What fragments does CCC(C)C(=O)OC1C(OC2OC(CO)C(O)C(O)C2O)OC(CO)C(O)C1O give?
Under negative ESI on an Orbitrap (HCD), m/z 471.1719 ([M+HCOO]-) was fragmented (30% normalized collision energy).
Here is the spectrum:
        mz  Intensity
---------------------
   44.9978         21
   59.0134          4
   71.0134          3
   87.0083         11
   89.0240          5
  101.0240          8
  101.0604        100
  113.0241          6
  119.0346          2
  125.0241          4
  143.0345         10
  161.0450          3
  179.0554          2
  323.0965         23
